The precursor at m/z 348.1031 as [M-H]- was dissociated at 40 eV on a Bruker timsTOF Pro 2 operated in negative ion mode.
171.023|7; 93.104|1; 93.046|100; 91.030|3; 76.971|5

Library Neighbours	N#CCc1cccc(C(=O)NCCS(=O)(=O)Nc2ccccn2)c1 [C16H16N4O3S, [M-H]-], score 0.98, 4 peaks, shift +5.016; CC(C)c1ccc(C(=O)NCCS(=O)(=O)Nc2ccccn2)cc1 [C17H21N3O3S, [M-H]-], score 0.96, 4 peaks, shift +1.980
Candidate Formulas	C16H19N3O4S (+2.1 ppm), C11H25FNO6PS (-5.9 ppm), C16H22ClF2NOS (+7.2 ppm), C16H16FN3O5 (+8.5 ppm); 86 CHNOPSFCl formulas within 10 ppm
Formula	C16H19N3O4S
Fragments	171.023 C6H7N2O2S-, 93.046 C5H5N2-, 76.971 CHO2S-
Groups	amide; sulfonamide; benzene ring; pyridine
Smiles	CCOc1cccc(C(=O)NCCS(=O)(=O)Nc2ccccn2)c1
